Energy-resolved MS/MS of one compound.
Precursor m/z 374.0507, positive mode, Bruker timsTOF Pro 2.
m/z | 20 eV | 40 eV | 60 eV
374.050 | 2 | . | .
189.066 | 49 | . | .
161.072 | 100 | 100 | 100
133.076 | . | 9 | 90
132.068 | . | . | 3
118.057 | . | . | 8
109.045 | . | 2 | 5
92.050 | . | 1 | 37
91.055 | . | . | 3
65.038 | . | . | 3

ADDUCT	[M+H]+
FORMULA	C17H16BrN3O2
SMILES	Cc1ccc(NC(=O)Cn2c(=O)n(C)c3ccccc32)c(Br)c1
